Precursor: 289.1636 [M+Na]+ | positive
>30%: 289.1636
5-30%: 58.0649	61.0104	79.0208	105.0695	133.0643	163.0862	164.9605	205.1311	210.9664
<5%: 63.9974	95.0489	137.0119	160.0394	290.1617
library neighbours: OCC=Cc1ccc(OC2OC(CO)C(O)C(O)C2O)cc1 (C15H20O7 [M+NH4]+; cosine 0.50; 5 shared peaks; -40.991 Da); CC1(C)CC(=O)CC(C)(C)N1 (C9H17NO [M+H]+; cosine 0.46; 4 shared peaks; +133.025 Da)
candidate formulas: C13H22N4O2 (+0.4 ppm), C8H23ClN8 (+3.6 ppm), C10H23FN4O3 (-3.9 ppm)
formula: C13H22N4O2
smiles: Cc1nc(C(C)(C)NC(=O)NCC2CCCC2)no1
instrument: Orbitrap ID-X
collision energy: stepped or merged NCE 20/30/60
